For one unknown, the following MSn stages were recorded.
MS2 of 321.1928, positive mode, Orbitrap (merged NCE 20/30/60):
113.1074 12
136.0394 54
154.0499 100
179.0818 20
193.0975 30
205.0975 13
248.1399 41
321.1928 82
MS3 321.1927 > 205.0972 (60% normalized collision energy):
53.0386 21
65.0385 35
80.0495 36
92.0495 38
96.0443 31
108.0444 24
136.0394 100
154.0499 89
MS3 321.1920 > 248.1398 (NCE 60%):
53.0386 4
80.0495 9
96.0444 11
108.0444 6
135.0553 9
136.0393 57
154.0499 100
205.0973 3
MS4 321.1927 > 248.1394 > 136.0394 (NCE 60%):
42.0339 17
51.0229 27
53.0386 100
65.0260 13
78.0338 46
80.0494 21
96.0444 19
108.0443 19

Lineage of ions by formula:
C16H25N4O3+ -(C5H12N2O)-> C11H13N2O2+
C16H25N4O3+ -(C3H7NO)-> C13H18N3O2+ -(C6H12N2)-> C7H6NO2+
ADDUCT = [M+H]+
FORMULA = C16H24N4O3
SMILES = O=C(CN1CCCN(C(=O)c2cccn(C)c2=O)CC1)NCC
